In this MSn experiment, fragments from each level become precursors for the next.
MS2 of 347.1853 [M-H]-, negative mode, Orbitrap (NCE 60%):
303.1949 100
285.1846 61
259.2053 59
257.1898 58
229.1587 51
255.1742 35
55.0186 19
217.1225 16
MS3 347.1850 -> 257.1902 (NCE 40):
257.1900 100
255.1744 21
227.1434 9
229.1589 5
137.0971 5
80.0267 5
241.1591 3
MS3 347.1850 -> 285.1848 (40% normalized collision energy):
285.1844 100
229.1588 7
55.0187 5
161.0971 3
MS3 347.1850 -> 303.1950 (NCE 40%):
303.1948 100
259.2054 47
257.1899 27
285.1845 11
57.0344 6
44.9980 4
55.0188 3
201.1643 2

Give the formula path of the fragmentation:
C20H27O5- -(C2H2O4)-> C18H25O-
C20H27O5- -(CH2O3)-> C19H25O2-
C20H27O5- -(CO2)-> C19H27O3-
- Based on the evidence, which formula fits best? C20H28O5
- Natural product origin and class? Terpenoids > Diterpenoids
- What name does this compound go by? Gibberellin A14
- Compound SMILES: C=C1CC23CC1CCC2C1(C)CCC(O)C(C)(C(=O)O)C1C3C(=O)O
- Primary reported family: Poaceae
